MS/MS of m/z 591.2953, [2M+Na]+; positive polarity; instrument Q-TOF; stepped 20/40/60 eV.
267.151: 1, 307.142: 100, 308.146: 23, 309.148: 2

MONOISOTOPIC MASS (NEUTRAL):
284.1525
Elemental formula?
C17H20N2O2
Identify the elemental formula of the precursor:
C34H40N4NaO4+
What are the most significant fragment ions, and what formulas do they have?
307.142 C17H20N2NaO2+
What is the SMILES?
Cc1ccc(C(=O)N2CCc3ccccc3C2CO)n1C
